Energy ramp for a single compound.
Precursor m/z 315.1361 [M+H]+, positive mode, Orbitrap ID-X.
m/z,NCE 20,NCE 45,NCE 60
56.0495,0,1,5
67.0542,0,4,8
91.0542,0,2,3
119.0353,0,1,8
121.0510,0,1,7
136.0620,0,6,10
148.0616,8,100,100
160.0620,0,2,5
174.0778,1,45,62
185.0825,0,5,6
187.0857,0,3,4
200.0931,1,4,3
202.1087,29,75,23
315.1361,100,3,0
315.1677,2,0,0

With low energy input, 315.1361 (C15H16FN6O+) is the prominent product ion; with high energy input, 148.0616 (C6H6N5+) is.
{"fragments": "202.1087 C10H12N5+; 174.0778 C8H8N5+; 148.0616 C6H6N5+", "formula": "C15H15FN6O", "smiles": "Fc1ccc(OCC2CCN(c3ncnc4nc[nH]c34)C2)nc1"}
